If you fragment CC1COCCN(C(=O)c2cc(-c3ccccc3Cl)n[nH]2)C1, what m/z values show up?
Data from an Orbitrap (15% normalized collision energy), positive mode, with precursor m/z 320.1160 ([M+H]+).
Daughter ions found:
strong (>30%): 320.116 [C16H19ClN3O2+]
medium (5-30%): 223.027
weak (<5%): 98.096 [C6H12N+] 116.107 [C6H14NO+]
